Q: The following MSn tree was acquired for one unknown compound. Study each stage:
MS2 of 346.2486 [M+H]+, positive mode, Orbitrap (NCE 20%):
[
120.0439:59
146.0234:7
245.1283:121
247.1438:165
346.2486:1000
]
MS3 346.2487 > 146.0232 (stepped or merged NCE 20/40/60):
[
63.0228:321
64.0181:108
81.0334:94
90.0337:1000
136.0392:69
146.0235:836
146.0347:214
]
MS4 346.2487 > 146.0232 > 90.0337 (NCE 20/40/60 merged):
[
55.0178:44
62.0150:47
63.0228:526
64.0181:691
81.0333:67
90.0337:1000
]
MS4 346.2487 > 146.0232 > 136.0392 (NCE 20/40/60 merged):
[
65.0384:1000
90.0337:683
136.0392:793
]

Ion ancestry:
C20H32N3O2+ -(C12H28N2)-> C8H4NO2+ -(C2O2)-> C6H4N+
- What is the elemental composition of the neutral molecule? C20H31N3O2
- Structure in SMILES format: CCCN(CCC)C(=O)c1ccc(NC(=O)NC2CCCCC2)cc1
- Molecule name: 4-{[(cyclohexylamino)carbonyl]amino}-N,N-dipropylbenzamide
